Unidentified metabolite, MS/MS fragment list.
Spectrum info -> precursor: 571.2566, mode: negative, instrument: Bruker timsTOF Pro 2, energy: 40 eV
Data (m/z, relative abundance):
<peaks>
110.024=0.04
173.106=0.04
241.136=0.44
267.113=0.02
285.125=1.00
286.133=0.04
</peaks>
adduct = [2M-H]-
formula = C16H18N2O3
smiles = Cc1cccc2[nH]cc(CCNC(=O)C3CC3C(=O)O)c12
name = 2-{[2-(4-methyl-1H-indol-3-yl)ethyl]carbamoyl}cyclopropane-1-carboxylic acid
